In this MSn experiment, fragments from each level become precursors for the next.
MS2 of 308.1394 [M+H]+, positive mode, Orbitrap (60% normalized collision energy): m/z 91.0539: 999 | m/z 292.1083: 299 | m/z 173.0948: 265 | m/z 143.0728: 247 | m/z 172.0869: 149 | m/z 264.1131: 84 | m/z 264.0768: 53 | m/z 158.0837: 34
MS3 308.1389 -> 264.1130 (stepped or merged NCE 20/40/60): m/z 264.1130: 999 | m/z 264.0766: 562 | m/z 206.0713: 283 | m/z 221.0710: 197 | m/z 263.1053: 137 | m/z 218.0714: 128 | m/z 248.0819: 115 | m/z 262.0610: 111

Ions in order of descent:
C18H18N3O2+ -(C2H4O)-> C16H14N3O+
{"formula": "C18H17N3O2", "smiles": "Cc1cc(NNC(=O)OCc2ccccc2)c2ccccc2n1"}
